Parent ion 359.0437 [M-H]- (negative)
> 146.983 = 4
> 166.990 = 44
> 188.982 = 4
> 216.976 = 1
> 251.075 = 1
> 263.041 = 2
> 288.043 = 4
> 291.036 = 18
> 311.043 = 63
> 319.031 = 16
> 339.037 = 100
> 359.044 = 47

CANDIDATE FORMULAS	C13H11F3N4O3S (+1.6 ppm), C10H17F5O4S2 (+5.9 ppm), C15H9F5N2O3 (-6.5 ppm), C13H16F4O3S2 (+9.1 ppm); 157 CHNOPSFCl formulas within 10 ppm
FORMULA	C13H11F3N4O3S
RDBE	9
SMILES	COc1ncccc1CNC(=O)C(=O)Nc1nc(C(F)(F)F)cs1
INSTRUMENT	Bruker timsTOF Pro 2
COLLISION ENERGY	20 eV
CCS	182.1
